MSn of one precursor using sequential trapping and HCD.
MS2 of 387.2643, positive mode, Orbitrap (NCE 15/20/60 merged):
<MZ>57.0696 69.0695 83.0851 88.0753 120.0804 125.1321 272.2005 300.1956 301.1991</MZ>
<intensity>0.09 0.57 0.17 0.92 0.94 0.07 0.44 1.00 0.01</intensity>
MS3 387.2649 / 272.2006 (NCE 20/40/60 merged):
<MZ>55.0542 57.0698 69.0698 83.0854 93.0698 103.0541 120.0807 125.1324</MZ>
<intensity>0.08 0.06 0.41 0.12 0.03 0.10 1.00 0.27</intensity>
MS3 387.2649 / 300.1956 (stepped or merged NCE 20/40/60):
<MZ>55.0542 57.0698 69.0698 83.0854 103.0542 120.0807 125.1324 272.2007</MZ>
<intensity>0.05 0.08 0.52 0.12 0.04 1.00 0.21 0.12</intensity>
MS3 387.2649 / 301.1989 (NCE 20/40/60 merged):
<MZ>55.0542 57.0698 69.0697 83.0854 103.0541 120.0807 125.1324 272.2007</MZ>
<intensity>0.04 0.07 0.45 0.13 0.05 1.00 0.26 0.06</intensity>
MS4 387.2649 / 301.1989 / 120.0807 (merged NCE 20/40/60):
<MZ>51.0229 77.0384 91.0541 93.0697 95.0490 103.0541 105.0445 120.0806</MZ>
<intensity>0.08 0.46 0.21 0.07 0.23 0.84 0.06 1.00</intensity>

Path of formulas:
C23H35N2O3+, minus C5H9NO2 gives C18H26NO+
C23H35N2O3+, minus C4H9NO gives C19H26NO2+
ADDUCT: [M+H]+
FORMULA: C23H34N2O3
SMILES: CC(C)C1CCC(C(=O)NC(Cc2ccccc2)C(=O)N2CCOCC2)CC1
